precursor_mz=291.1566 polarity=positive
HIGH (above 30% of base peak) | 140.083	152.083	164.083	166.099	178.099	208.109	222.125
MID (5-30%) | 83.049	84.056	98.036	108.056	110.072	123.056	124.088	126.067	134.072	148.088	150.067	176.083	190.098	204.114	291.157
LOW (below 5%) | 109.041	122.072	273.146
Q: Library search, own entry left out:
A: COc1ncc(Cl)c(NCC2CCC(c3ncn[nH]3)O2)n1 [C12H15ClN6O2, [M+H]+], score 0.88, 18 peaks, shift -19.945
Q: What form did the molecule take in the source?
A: [M+H]+
Q: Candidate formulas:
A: C15H21F3O2 (-0.1 ppm), C13H18N6O2 (+0.7 ppm), C10H22ClF3N4 (+2.8 ppm); 23 CHNOPSFCl formulas within 10 ppm
Q: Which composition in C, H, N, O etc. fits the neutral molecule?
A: C13H18N6O2
Q: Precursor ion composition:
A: C13H19N6O2+
Q: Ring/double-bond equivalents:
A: 8
Q: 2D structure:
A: COc1nc(C)cc(NCC2CCC(c3ncn[nH]3)O2)n1
Q: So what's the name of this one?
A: 2-methoxy-6-methyl-N-{[(2R,5S)-5-(1H-1,2,4-triazol-5-yl)oxolan-2-yl]methyl}pyrimidin-4-amine
Q: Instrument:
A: Bruker timsTOF Pro 2
Q: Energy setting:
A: 40 eV
Q: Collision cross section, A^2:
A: 164.9
